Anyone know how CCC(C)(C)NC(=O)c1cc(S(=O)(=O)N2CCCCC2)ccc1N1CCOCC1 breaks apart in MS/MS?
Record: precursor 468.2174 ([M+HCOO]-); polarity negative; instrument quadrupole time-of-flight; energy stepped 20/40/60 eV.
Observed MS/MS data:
(422.2124, 1000); (240.0707, 564); (353.1537, 310); (155.9886, 102); (205.1100, 99); (468.2175, 68); (279.1172, 45); (305.0950, 40)
Ion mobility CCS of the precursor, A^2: 203.8
